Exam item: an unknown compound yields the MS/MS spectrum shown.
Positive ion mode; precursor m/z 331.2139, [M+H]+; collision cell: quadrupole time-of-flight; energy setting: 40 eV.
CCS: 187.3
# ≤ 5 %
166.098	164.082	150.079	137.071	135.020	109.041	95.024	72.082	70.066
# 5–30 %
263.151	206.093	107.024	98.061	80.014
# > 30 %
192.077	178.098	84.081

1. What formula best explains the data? C18H26N4O2
2. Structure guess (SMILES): CC(C1CC1)N(C(=O)Cn1cc(C(=O)N2CCCC2)cn1)C1CC1
